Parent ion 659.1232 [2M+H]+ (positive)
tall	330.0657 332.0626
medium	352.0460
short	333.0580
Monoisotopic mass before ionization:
329.0567
What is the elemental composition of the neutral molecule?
C16H12ClN3O3
MS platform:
Bruker timsTOF Pro 2
Which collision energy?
20 eV
Collision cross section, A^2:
252.5
